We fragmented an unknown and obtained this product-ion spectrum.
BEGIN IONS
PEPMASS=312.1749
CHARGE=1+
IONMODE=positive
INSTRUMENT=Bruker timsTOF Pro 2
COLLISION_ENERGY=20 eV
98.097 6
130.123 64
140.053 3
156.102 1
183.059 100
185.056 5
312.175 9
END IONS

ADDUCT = [M+H]+
FORMULA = C15H25N3O2S
SMILES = N1(C(=O)NCCc2ncc(CC)s2)CCC(C)C(OC)C1
NAME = N-[2-(5-ethyl-1,3-thiazol-2-yl)ethyl]-3-methoxy-4-methylpiperidine-1-carboxamide
